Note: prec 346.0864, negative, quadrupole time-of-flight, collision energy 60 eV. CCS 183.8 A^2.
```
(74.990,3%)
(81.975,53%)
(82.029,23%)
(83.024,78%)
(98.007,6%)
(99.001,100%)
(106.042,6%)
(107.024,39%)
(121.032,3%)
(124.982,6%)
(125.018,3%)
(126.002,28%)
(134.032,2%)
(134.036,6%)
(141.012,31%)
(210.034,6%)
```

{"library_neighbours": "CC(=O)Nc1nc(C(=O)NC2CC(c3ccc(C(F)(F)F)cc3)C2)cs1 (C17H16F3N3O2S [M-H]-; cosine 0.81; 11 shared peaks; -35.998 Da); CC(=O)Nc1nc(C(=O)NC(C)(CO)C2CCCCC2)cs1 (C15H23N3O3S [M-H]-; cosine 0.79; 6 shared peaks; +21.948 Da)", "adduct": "[M-H]-", "candidate_formulas": "C11H15ClF5N5 (+0.2 ppm), C16H17N3O4S (-0.9 ppm), C13H21ClF3NO2S (+0.9 ppm), C16H23ClFNS2 (-2.2 ppm), C11H14F5N3O4 (+9.3 ppm); 89 CHNOPSFCl formulas within 10 ppm", "formula": "C16H17N3O4S", "fragments": "141.012 C5H5N2OS-, 126.002 C5H4NOS-, 99.001 C3H3N2S-, 82.029 C4H4NO-, 81.975 C3NS-", "smiles": "COc1ccc2c(c1)OCCN(C(=O)c1csc(NC(C)=O)n1)C2", "name": "N-[4-(8-methoxy-2,3,4,5-tetrahydro-1,4-benzoxazepine-4-carbonyl)-1,3-thiazol-2-yl]acetamide"}
